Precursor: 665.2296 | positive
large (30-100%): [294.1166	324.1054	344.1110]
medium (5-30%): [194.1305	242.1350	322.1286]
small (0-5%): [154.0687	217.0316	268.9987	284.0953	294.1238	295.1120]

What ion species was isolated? [2M+Na]+
Monoisotopic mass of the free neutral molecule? 321.1210
Which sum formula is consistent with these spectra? C14H21F2NO3S
Suggested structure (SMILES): CC12CCN(C(=O)CC3(CS(C)(=O)=O)CC3)CC1C2(F)F
What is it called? 1-{7,7-difluoro-6-methyl-3-azabicyclo[4.1.0]heptan-3-yl}-2-[1-(methanesulfonylmethyl)cyclopropyl]ethan-1-one
Instrument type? Bruker timsTOF Pro 2
CE: 60 eV
Collision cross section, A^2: 242.0
